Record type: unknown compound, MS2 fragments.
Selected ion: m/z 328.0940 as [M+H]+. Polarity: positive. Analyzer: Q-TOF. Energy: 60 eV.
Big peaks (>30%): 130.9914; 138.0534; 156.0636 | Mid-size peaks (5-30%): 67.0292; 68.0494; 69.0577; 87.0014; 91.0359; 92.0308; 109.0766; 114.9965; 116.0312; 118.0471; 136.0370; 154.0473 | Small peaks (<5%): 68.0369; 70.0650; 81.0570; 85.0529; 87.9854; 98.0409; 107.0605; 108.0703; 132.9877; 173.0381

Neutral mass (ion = [M+H]+): 328.0940 - 1.0073 = 327.0867 Da.
formula_candidates=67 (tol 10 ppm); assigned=C11H16F3N3O3S; error=+0.8 ppm; rdbe=4
My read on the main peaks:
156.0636 C5H9F3NO+, loss of C6H8N2O2S
138.0534 C5H7F3N+, loss of C6H10N2O3S
130.9914 C3H3N2O2S+, loss of C8H14F3NO
91.0359 C4H5F2+, loss of C7H12FN3O3S
67.0292 C3H3N2+, loss of C8H14F3NO3S
Fragment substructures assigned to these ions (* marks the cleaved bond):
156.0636 *N1CCC(O)(C(F)(F)F)C1
138.0534 *N1CCC(*)(C(F)(F)F)C1
130.9914 *n1cnc(S(*)(=O)=O)c1
67.0292 *c1cn(*)cn1
Match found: C11H16F3N3O3S / CC(C)n1cnc(S(=O)(=O)N2CCC(O)(C(F)(F)F)C2)c1
